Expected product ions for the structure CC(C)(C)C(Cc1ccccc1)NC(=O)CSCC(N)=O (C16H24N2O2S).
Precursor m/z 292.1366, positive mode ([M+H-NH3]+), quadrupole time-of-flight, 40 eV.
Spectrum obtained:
MINOR (<5%): 77.0388 [C6H5+] 86.9907 [C3H3OS+] 103.0543 [C8H7+] 117.0709 131.0869 145.1048. INTERMEDIATE (5-30%): 79.0533 [C6H7+]. DOMINANT (>30%): 91.0542 [C7H7+] 104.0166 [C3H6NOS+] 105.0700 [C8H9+].
CCS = 165.6
